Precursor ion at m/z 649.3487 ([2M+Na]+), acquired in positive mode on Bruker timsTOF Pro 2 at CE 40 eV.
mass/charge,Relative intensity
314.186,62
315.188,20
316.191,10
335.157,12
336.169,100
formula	C18H23N3O2
rdbe	9
